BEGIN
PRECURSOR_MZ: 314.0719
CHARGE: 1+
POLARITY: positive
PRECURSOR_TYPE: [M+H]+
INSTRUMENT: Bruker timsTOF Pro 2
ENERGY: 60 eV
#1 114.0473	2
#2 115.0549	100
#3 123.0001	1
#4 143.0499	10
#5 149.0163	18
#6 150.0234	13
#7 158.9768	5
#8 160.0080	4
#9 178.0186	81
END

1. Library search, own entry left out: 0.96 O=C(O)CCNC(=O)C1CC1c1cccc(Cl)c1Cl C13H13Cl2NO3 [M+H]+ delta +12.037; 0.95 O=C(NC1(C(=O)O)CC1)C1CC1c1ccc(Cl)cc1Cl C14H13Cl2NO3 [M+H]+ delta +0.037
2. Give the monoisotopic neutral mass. 313.0636
3. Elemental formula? C15H17Cl2NO2
4. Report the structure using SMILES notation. O=C(NCC1CCOC1)C1CC1c1cccc(Cl)c1Cl
